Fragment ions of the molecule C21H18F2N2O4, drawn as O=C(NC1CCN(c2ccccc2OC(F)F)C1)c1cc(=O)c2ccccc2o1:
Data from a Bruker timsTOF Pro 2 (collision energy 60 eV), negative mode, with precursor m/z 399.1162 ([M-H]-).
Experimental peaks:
ms2 = [(77.040, 141), (101.040, 238), (117.035, 31), (145.030, 999)]
Collision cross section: 195.6
